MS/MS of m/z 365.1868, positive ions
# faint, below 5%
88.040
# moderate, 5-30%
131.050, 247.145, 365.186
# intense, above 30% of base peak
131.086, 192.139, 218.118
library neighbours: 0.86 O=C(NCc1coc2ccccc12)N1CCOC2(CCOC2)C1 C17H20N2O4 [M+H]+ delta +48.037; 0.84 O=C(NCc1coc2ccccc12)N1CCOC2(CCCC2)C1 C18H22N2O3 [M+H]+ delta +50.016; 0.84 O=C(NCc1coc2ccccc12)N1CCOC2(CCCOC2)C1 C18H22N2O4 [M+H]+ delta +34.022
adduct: [M+H]+
formula: C22H24N2O3
precursor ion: C22H25N2O3+
fragments: 218.118 C13H16NO2+, 192.139 C12H18NO+, 131.086 C10H11+
groups: urea, benzene ring, morpholine, furan
smiles: O=C(NCc1coc2ccccc12)N1CCOC(CCc2ccccc2)C1
instrument: Bruker timsTOF Pro 2
collision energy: 20 eV
ccs: 183.6
